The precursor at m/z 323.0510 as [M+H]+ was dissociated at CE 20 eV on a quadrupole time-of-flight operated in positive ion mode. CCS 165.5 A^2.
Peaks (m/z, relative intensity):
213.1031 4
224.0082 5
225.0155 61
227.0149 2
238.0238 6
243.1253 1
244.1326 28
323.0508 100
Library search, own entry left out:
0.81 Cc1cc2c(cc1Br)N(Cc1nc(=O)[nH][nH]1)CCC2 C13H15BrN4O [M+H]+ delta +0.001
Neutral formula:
C13H15BrN4O
Identify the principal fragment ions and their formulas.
244.1326 C13H16N4O+; 238.0238 C11H13BrN+; 225.0155 C10H12BrN+; 224.0082 C10H11BrN+
Common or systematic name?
5-[(7-bromo-2,3,4,5-tetrahydro-1H-1-benzazepin-1-yl)methyl]-2,3-dihydro-1H-1,2,4-triazol-3-one
Report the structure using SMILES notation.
O=c1nc(CN2CCCCc3cc(Br)ccc32)[nH][nH]1
